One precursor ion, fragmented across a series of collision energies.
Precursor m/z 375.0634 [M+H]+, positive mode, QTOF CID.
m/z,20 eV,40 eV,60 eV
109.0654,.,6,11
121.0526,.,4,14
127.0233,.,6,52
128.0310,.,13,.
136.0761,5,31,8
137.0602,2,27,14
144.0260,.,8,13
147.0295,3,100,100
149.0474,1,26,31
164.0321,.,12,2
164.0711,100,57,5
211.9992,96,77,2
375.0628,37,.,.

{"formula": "C15H13F3N2O4S", "smiles": "COc1ccc2c(c1)N(S(=O)(=O)c1ccc(C(F)(F)F)nc1)CCO2", "name": "6-methoxy-4-{[6-(trifluoromethyl)pyridin-3-yl]sulfonyl}-3,4-dihydro-2H-1,4-benzoxazine"}
